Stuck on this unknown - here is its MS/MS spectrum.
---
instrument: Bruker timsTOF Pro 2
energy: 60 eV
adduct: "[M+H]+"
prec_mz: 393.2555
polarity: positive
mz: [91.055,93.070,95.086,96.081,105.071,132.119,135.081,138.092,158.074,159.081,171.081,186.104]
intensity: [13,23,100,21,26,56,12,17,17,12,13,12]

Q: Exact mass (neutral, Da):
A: 392.2475
Q: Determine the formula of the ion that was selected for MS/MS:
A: C22H34FN2O3+
Q: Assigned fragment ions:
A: 186.104 C13H14O+; 132.119 C7H15FN+; 96.081 C6H10N+; 95.086 C7H11+
Q: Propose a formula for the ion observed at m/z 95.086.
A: C7H11+
Q: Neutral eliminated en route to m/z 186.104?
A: C9H20FN2O2
Q: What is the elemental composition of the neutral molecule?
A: C22H33FN2O3
Q: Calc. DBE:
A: 7
Q: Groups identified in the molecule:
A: methoxy; urea; benzene ring; piperidine
Q: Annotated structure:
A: O(C)c1ccc(C)cc1C1(CNC(=O)N2CCCC(CCF)C2)CCOCC1
